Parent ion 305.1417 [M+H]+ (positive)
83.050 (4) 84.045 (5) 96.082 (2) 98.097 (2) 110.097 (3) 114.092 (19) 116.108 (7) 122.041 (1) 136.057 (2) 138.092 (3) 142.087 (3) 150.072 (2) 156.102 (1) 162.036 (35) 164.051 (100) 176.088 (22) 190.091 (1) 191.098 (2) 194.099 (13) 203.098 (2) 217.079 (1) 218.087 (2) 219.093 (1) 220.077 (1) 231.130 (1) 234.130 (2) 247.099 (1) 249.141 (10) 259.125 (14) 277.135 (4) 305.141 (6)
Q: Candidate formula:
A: C15H17FN4O2
Q: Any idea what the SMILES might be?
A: CC1CN(C(=O)c2cn(-c3ccc(F)cc3)nn2)CC(C)O1
Q: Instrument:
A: Bruker timsTOF Pro 2
Q: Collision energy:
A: 20 eV
Q: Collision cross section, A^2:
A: 172.1
